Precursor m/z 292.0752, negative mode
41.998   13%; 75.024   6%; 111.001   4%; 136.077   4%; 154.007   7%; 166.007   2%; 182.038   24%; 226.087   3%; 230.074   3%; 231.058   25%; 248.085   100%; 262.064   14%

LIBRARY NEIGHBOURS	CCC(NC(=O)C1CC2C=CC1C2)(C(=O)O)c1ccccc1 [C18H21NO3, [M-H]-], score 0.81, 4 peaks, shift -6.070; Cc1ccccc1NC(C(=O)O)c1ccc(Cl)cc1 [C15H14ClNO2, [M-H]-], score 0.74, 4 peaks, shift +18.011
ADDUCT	[M-H]-
FORMULA	C15H16ClNO3
PRECURSOR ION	C15H15ClNO3-
FRAGMENTS	248.085 C14H15ClNO-; 231.058 C14H12ClO-; 182.038 C9H9ClNO-
NEUTRAL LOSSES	CO2 (carbon dioxide) to 248.085
SMILES	O=C(CC1C=CCC1)NC(C(=O)O)c1ccc(Cl)cc1
INSTRUMENT	Orbitrap ID-X, MSn scans merged into one pseudo-MS2
COLLISION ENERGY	merged NCE 15/20/40/60
